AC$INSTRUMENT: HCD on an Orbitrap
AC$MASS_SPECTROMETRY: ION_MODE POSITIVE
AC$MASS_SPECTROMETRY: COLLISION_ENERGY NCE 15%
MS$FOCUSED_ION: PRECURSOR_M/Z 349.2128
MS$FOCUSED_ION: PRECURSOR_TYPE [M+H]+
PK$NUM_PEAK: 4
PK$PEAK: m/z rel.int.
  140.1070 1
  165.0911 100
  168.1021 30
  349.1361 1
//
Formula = C19H28N2O4
Fragments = 168.1021 C9H14NO2+; 165.0911 C10H13O2+
Smiles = COc1ccc(C(C)NC(=O)CN2CCCCCCC2=O)cc1OC
